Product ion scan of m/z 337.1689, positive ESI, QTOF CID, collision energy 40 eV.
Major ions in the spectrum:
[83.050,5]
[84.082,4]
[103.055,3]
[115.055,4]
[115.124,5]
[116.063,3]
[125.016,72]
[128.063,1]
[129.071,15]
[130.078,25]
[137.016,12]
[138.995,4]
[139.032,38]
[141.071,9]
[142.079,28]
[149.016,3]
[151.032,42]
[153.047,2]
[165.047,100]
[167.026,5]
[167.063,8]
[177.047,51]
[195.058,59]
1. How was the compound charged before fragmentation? [M+H]+
2. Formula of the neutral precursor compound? C18H25ClN2O2
3. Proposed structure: CNCC1CCN(C(=O)C2(c3cccc(Cl)c3)CCOCC2)C1
